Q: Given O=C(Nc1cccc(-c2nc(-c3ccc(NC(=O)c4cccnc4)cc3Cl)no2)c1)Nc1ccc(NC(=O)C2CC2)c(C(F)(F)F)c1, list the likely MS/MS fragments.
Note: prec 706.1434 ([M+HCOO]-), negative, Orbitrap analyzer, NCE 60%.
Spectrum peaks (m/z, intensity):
mass/charge: 115.030, 135.036, 155.061, 163.032, 174.041, 181.021, 182.048, 183.056, 191.997, 201.028, 229.042, 243.075, 249.052, 256.028, 269.021, 269.054, 270.031, 276.065
Abund: 6, 5, 7, 6, 18, 5, 5, 58, 100, 23, 13, 56, 6, 15, 5, 51, 49, 12
label: C7H3N2-, -, C10H7N2-, -, -, -, -, C11H7N2O-, C8H3ClN3O-, -, C12H6FN2O2-, -, -, -, -, -, -, -
